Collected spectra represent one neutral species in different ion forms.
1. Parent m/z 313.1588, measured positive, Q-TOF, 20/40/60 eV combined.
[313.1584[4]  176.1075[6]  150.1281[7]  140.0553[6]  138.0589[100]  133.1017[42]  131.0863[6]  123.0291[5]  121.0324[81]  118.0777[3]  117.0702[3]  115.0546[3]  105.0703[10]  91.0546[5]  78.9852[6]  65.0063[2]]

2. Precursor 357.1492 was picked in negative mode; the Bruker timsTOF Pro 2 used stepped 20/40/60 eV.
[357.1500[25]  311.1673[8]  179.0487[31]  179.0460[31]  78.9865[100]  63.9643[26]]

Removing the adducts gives 312.1515 from 313.1588 as [M+H]+, 312.1510 from 357.1492 as [M+HCOO]-.
{"formula": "C15H24N2O3S", "fragments": "from the [M+HCOO]- precursor, 179.0487 C5H11N2O3S-, 78.9865 CH3O2S-, 63.9643 O2S-", "smiles": "Cc1cc(C)cc(CCNC(=O)NCCCS(C)(=O)=O)c1"}
